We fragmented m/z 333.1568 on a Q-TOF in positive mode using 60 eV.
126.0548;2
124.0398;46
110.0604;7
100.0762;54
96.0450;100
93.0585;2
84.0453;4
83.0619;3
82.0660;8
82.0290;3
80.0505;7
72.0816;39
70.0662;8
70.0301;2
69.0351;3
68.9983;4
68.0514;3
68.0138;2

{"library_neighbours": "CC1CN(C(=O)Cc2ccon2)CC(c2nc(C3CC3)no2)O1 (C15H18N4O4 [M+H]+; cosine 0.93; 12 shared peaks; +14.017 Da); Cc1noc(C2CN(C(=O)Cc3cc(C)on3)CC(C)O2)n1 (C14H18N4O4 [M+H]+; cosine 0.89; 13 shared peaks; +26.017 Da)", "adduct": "[M+H]+", "neutral_mass": "332.1485", "formula": "C16H20N4O4", "smiles": "Cc1cc(CC(=O)N2CC(C)OC(c3nc(C4CC4)no3)C2)no1"}
